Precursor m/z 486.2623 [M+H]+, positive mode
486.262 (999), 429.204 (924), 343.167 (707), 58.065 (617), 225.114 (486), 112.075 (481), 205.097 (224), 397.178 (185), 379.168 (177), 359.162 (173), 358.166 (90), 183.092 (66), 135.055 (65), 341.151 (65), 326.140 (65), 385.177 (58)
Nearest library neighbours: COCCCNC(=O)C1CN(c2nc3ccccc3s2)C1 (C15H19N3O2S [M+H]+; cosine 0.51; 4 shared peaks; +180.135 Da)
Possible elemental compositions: C26H36ClN5O2 (-1.5 ppm), C27H31N7O2 (+2.3 ppm), C31H35NO4 (-3.3 ppm); 67 CHNOPSFCl formulas within 5 ppm
Identify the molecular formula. C27H31N7O2
Label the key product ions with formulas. 429.204 C24H25N6O2+, 397.178 C23H21N6O+, 379.168 C23H19N6+, 358.166 C21H20N5O+, 343.167 C20H19N6+, 225.114 C13H13N4+, 205.097 C11H13N2O2+, 58.065 C3H8N+
Can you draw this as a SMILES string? c1c(-c2ccnc(Nc3cc(NC(=O)C=C)c(N(C)CCNC)cc3OC)n2)c2ccccc2n1C
Instrument: Orbitrap ID-X
Energy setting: merged NCE 20/30/60
